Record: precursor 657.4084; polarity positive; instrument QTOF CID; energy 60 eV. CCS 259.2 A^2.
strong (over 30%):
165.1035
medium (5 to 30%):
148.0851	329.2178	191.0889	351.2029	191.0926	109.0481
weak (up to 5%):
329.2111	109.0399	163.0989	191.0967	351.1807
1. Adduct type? [2M+H]+
2. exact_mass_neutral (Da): 328.2012
3. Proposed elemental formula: C17H24N6O
4. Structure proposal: Cc1c(C(=O)N2CCCC2c2ccc(N)nn2)cnn1CC(C)C
